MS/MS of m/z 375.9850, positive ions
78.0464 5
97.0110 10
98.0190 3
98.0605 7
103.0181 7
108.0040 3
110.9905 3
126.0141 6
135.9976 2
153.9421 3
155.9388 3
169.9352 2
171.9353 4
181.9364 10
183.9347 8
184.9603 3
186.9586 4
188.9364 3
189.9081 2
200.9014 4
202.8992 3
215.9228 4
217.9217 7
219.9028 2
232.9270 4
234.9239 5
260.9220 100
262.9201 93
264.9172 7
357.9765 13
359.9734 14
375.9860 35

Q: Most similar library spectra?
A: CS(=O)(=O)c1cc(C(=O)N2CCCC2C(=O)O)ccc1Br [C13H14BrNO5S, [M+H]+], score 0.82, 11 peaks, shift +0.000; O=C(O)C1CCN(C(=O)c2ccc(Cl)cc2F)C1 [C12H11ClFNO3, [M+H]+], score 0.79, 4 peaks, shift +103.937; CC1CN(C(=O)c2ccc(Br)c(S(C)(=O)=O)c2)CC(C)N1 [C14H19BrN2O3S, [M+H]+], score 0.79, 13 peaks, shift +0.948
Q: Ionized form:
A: [M+H]+
Q: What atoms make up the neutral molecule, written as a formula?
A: C13H14BrNO5S
Q: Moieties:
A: carboxylic acid; amide; sulfone; benzene ring; pyrrolidine; aryl bromide
Q: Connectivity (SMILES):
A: CS(=O)(=O)c1cc(C(=O)N2CCC(C(=O)O)C2)ccc1Br
Q: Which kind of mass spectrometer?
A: Bruker timsTOF Pro 2
Q: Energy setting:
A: stepped 20/40/60 eV
Q: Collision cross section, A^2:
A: 176.6
